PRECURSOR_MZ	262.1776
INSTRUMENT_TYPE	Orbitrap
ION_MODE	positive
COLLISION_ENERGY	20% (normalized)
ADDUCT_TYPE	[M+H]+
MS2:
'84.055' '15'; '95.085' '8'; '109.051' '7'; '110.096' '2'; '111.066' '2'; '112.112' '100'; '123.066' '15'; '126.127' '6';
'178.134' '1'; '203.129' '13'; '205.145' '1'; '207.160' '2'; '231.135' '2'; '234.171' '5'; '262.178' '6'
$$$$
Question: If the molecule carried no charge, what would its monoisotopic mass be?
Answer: 261.1702
Question: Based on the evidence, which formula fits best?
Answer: C12H19N7
Question: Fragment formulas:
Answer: 126.127 C8H16N+; 112.112 C7H14N+; 95.085 C7H11+
Question: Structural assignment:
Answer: CNC1(CNc2nccn3nnnc23)CCCCC1
